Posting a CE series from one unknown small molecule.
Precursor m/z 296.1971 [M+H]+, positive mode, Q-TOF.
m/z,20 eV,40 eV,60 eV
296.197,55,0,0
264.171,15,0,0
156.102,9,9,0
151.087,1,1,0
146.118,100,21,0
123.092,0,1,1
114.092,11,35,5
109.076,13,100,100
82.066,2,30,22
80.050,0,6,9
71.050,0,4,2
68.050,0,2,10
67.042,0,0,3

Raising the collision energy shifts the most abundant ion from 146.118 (C7H16NO2+) to 109.076 (C6H9N2+).
Which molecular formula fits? C15H25N3O3
SMILES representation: COCC1CC(OC)CN1C(=O)CCc1c(C)n[nH]c1C
